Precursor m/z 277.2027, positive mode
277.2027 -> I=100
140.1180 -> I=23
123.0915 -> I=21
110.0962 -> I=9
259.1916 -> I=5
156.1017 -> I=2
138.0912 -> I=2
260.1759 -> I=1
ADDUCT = [M+H]+
NEUTRAL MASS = 276.1950
CANDIDATE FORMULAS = C15H24N4O (+1.5 ppm), C12H25FN4O2 (-2.6 ppm), C15H32S2 (+3.2 ppm); 4 CHNOPSFCl formulas within 5 ppm
FORMULA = C15H24N4O
FRAGMENTS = 259.1916 C15H23N4+; 140.1180 C7H14N3+; 123.0915 C7H11N2+; 110.0962 C7H12N+
NEUTRAL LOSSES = H2O (water) to 259.1916
SMILES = Cc1cc(CCNC(=O)C23CCCC2NCC3)nn1C
INSTRUMENT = Orbitrap ID-X
COLLISION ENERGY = NCE 20%
